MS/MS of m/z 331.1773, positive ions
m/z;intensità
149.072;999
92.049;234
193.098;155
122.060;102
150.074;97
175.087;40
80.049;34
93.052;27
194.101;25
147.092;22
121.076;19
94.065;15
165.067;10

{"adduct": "[M+H]+", "candidate_formulas": "C10H28ClN6O2P (+0.1 ppm), C17H22N4O3 (+2.5 ppm), C11H24F2N4O5 (-4.4 ppm), C12H28F2N4S2 (-7.0 ppm), C10H27N4O6P (+9.7 ppm); 39 CHNOPSFCl formulas within 10 ppm", "formula": "C17H22N4O3", "fragments": "193.098 C10H13N2O2+, 149.072 C8H9N2O+, 92.049 C6H6N+", "smiles": "COc1cccnc1CNC(=O)c1c2c(nn1C)C(C)OC(C)C2", "instrument": "Bruker timsTOF Pro 2", "collision_energy": "40 eV", "ccs": "185.2"}
